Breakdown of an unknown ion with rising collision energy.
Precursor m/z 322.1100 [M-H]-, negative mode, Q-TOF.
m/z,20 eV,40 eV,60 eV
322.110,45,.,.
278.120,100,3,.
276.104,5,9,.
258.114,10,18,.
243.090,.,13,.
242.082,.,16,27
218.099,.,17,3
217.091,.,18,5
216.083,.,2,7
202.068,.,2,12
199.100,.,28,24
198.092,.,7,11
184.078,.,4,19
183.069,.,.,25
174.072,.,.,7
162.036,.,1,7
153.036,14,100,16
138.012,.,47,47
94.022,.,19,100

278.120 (C15H17FNO3-) is most intense at low collision energy but is overtaken by 94.022 (C6H3F-) at high collision energy.
FRAGMENTS	278.120 C15H17FNO3-; 258.114 C15H16NO3-; 243.090 C14H13NO3-; 242.082 C14H12NO3-; 218.099 C13H13FNO-; 217.091 C13H12FNO-; 202.068 C12H9FNO-; 198.092 C13H12NO-
FORMULA	C16H18FNO5
NAME	1-[3-fluoro-5-(methoxycarbonyl)benzoyl]-3-methylpiperidine-2-carboxylic acid
SMILES	c1(C(=O)N2CCCC(C)C2C(=O)O)cc(F)cc(C(=O)OC)c1
